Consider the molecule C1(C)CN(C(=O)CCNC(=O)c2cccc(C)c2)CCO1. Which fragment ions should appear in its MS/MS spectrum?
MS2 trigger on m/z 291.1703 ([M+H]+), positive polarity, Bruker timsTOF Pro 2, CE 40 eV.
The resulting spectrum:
119.050 100
91.055 33
102.092 9
156.102 5
CCS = 174.1
